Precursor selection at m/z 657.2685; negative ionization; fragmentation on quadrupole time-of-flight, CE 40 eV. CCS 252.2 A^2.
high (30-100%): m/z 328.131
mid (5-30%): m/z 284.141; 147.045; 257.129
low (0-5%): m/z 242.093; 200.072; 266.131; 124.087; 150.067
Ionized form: [2M-H]-. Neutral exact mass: 329.1376. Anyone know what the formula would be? C17H19N3O4. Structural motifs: carboxylic acid, amide, benzene ring, pyrazole. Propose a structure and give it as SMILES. CC(C)(C(=O)O)n1cc(NC(=O)C2COc3ccccc3C2)cn1.
